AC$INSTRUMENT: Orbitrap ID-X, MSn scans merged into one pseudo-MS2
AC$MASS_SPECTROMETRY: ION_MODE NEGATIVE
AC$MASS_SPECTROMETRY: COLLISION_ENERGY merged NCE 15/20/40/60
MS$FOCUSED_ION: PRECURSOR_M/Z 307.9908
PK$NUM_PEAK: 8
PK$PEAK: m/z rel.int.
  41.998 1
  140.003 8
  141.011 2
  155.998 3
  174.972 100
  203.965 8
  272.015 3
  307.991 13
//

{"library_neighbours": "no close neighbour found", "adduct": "[M-H]-", "neutral_mass": "308.9993", "formula": "C11H13Cl2NO3S", "fragments": "272.015 C11H11ClNO3S-", "rdbe": "5", "smiles": "Cc1ccc(Cl)c(S(=O)(=O)NC(=O)C(C)C)c1Cl"}
